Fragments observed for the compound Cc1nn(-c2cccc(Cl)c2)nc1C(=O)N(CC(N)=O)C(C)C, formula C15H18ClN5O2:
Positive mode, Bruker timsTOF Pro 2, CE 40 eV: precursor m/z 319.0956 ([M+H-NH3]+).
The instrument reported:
ions = {111.0003: (6, "C6H4Cl+"), 123.0001: 3, 137.0161: 2, 151.0063: 12, 220.0276: (100, "C10H7ClN3O+")}
Collision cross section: 175.2
